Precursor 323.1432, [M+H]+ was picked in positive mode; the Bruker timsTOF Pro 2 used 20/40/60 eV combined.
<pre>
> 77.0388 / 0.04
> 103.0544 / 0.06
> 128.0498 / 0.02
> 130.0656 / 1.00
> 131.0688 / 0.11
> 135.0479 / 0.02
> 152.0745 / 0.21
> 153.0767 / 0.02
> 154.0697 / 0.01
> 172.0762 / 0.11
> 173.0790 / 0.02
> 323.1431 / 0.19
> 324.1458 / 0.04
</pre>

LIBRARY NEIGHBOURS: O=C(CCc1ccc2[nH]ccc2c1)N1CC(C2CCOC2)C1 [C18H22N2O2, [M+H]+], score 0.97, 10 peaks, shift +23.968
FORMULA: C16H22N2O3S
FRAGMENTS: 172.0762 C11H10NO+, 152.0745 C5H14NO2S+, 130.0656 C9H8N+, 77.0388 C6H5+
GROUPS: amide, sulfone, benzene ring, indole
SMILES: CCS(=O)(=O)CC(C)NC(=O)CCn1ccc2ccccc21
NAME: N-[1-(ethanesulfonyl)propan-2-yl]-3-(1H-indol-1-yl)propanamide
